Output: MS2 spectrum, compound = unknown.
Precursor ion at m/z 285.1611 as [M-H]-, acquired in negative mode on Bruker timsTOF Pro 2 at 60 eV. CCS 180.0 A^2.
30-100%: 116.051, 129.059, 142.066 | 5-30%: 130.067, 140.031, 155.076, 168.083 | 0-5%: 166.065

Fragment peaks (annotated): 168.083 C12H10N-; 155.076 C11H9N-; 142.066 C10H8N-; 130.067 C9H8N-; 129.059 C9H7N-; 116.051 C8H6N-. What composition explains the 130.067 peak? C9H8N-. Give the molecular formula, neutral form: C17H22N2O2. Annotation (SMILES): O=C(O)CCCN1CCCCC1c1cc2ccccc2[nH]1. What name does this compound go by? 4-[2-(1H-indol-2-yl)piperidin-1-yl]butanoic acid.
